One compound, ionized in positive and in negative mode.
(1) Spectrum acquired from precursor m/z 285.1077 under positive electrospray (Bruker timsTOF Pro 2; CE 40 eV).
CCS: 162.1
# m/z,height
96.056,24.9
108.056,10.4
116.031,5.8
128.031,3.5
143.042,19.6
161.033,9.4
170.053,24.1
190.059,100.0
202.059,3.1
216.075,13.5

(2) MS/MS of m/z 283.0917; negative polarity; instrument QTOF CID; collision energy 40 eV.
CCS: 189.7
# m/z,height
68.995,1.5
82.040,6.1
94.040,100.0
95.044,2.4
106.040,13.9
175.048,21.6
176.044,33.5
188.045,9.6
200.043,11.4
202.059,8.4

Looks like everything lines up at 284.1004 from 285.1077 as [M+H]+; 284.0990 from 283.0917 as [M-H]- neutral.
FORMULA	C11H11F3N6
FRAGMENTS	from the [M-H]- precursor, 200.043 C8H5F3N3-, 176.044 C6H5F3N3-, 175.048 C7H6F3N2-, 106.040 C5H4N3-, 94.040 C4H4N3-
SMILES	Cc1cc(C(F)(F)F)nc(N2CC(c3nc[nH]n3)C2)n1
